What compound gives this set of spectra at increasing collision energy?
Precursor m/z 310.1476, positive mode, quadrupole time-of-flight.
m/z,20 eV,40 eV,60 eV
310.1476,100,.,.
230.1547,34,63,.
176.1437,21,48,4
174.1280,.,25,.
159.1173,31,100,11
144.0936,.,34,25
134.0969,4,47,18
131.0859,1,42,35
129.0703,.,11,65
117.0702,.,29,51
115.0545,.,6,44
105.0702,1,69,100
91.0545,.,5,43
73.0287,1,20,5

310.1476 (C16H24NO3S+) rules the low-energy spectrum, and 105.0702 (C8H9+) rules the high-energy one.
1. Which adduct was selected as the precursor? [M+H]+
2. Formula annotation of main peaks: 230.1547 C15H20NO+; 176.1437 C12H18N+; 174.1280 C12H16N+; 159.1173 C12H15+; 144.0936 C11H12+; 134.0969 C9H12N+; 131.0859 C10H11+; 129.0703 C10H9+
3. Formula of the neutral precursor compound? C16H23NO3S
4. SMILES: Cc1ccccc1C1CC(C)N(C(=O)CCS(C)(=O)=O)C1
